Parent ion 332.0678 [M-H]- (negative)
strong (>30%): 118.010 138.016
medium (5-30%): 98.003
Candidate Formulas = C11H16F4NO4P (-0.7 ppm), C16H13F2N3OS (+1.0 ppm), C12H12N7O3P (+3.5 ppm), C11H8FN9O3 (+5.0 ppm), C12H19ClF3NO2S (-7.9 ppm); 83 CHNOPSFCl formulas within 10 ppm
Formula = C16H13F2N3OS
Precursor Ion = C16H12F2N3OS-
Rdbe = 11
Groups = amide, nitrile, benzene ring, thiazole, aryl fluoride
Smiles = N#Cc1cc(F)c(C(=O)NC2(c3nccs3)CCCC2)c(F)c1
Instrument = Bruker timsTOF Pro 2
Collision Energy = 40 eV
Ccs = 172.8
